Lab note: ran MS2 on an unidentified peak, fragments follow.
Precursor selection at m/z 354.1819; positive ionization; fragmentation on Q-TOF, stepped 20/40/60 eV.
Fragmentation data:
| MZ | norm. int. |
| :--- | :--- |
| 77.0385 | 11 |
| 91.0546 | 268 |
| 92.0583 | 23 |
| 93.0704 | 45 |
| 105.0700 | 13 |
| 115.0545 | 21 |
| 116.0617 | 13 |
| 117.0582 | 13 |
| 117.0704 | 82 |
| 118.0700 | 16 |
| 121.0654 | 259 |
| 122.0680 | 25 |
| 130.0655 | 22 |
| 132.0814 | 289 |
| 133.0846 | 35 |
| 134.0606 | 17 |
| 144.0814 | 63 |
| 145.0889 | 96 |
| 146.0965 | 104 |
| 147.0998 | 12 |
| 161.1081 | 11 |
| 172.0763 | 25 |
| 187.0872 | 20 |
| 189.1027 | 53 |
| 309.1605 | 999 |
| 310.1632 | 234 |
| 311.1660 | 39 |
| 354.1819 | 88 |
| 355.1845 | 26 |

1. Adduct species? [M+H]+
2. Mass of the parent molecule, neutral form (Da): 353.1739
3. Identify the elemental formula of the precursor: C20H24N3O3+
4. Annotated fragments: 309.1605 C19H21N2O2+, 146.0965 C10H12N+, 132.0814 C9H10N+, 121.0654 C8H9O+, 91.0546 C7H7+
5. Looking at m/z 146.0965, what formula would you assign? C10H12N+
6. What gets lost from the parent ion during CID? CH3NO (formamide (or NH3 + CO)) to 309.1605
7. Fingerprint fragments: 91.0546 = benzyl/tropylium
8. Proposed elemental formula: C20H23N3O3
9. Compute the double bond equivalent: 11
10. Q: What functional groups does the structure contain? amide, methoxy, tertiary amine, benzene ring
11. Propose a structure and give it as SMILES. COc1ccccc1CNC(=O)CN1CCc2ccccc2C1C(N)=O
12. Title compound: 2-({[(2-methoxyphenyl)methyl]carbamoyl}methyl)-1,2,3,4-tetrahydroisoquinoline-1-carboxamide
